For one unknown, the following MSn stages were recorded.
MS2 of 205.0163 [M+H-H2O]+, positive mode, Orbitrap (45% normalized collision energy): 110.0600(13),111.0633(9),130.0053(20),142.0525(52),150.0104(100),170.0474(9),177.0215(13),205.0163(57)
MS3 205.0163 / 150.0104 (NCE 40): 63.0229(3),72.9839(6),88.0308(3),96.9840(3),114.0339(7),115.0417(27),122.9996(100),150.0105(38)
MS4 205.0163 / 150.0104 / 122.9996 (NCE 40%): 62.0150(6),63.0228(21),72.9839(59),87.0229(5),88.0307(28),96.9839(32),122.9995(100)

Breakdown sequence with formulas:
C10H6ClN2O+, minus C2HNO gives C8H5ClN+, minus CHN gives C7H4Cl+
{"formula": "C10H7ClN2O2", "smiles": "c1(C(=O)O)cccn1-c1ncccc1Cl"}
